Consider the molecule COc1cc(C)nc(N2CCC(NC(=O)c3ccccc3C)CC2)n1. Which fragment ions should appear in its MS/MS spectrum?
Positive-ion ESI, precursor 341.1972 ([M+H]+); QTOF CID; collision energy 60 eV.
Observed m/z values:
91.0549 / 100 <C7H7+>; 119.0499 / 27 <C8H7O+>
123.0562 / 21 <C6H7N2O+>; 152.0824 / 14 <C7H10N3O+>
178.0979 / 7 <C9H12N3O+>; 95.0611 / 4 <C5H7N2+>
65.0390 / 4 <C5H5+>; 83.0243 / 3
Ion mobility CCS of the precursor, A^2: 183.3
